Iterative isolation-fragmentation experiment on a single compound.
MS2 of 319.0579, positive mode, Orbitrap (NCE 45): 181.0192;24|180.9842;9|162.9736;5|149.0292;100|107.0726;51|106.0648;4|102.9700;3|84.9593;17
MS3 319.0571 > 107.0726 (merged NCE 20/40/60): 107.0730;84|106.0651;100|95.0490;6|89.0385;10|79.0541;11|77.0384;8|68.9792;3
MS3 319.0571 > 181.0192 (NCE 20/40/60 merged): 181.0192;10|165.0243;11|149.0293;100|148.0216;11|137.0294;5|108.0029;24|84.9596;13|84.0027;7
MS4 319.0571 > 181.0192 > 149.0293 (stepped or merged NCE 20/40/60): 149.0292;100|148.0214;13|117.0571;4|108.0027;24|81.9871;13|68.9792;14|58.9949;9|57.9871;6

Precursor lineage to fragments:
C15H15N2O2S2+ -(C8H6NO2S2)-> C7H9N+
Ionization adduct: [M+H]+
Give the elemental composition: C15H14N2O2S2
Predicted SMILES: Cc1nc2ccc(S(=O)(=O)Nc3ccccc3C)cc2s1
